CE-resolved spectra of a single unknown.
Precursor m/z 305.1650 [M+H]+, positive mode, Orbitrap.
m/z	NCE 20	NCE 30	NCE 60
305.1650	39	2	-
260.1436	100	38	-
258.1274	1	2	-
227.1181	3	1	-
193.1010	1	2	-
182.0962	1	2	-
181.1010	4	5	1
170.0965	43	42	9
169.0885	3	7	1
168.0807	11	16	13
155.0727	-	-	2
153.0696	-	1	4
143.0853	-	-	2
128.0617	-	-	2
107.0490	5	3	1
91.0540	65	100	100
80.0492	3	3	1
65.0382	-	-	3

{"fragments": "170.0965 C12H12N+; 168.0807 C12H10N+; 91.0540 C7H7+", "formula": "C20H20N2O", "smiles": "O=C(NCc1ccccc1)C(Cc1ccccc1)n1cccc1"}
